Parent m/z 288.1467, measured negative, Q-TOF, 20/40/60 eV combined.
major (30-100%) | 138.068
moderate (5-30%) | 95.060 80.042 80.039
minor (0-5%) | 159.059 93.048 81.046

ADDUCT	[M-H]-
FORMULA	C14H19N5O2
SMILES	Cc1cnn(C2C(O)CC2NC(=O)Cc2nc[nH]c2C)c1
